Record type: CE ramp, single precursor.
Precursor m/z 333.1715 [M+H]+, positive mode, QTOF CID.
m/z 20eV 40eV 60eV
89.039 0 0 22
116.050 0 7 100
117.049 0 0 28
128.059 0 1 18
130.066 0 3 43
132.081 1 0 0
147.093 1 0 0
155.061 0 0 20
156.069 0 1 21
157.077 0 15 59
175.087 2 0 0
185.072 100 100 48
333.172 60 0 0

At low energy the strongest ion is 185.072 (C11H9N2O+), but at high energy 116.050 (C8H6N+) outgrows it.
Exercise: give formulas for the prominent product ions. 185.072 C11H9N2O+; 157.077 C10H9N2+; 156.069 C10H8N2+; 155.061 C10H7N2+; 130.066 C9H8N+; 116.050 C8H6N+; 89.039 C7H5+
Formula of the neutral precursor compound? C20H20N4O
Compound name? 2-{1-[4-(5-methyl-1H-pyrazol-1-yl)benzoyl]pyrrolidin-2-yl}pyridine
Elucidated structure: Cc1ccnn1-c1ccc(C(=O)N2CCCC2c2ccccn2)cc1
